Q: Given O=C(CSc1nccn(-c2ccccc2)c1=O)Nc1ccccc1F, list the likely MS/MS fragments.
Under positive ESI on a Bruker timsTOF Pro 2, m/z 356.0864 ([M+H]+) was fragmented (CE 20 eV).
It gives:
217.044[39%] 219.040[2%] 245.039[100%] 247.035[7%]
Ion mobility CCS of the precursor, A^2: 185.2
